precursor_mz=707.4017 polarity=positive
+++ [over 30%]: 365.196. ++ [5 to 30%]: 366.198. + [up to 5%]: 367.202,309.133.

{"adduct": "[2M+Na]+", "formula": "C19H26N4O2", "fragments": "365.196 C19H26N4NaO2+", "groups": "amide; benzene ring; pyrazole", "smiles": "Cc1cccc(NC(=O)c2cc(C(C)C)n(C(C)(C)C)n2)c1C(N)=O", "name": "1-tert-butyl-N-(2-carbamoyl-3-methylphenyl)-5-(propan-2-yl)-1H-pyrazole-3-carboxamide", "instrument": "Bruker timsTOF Pro 2", "collision_energy": "40 eV", "ccs": "279.9"}
